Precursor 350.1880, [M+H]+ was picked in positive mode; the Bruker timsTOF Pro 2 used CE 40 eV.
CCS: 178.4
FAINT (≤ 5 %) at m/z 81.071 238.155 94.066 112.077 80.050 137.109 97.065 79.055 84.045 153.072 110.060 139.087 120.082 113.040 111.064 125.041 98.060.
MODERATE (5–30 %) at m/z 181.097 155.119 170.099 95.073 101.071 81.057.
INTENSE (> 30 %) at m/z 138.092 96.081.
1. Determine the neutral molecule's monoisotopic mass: 349.1802
2. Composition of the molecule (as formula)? C18H24FN3O3
3. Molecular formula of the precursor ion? C18H25FN3O3+
4. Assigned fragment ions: 238.155 C12H20N3O2+, 181.097 C9H13N2O2+, 170.099 C9H13FNO+, 155.119 C8H15N2O+, 101.071 C4H9N2O+, 96.081 C6H10N+, 95.073 C6H9N+, 81.057 C5H7N+
5. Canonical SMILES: Cc1noc(C)c1CC(C)NC(=O)NCC(C)Oc1ccccc1F
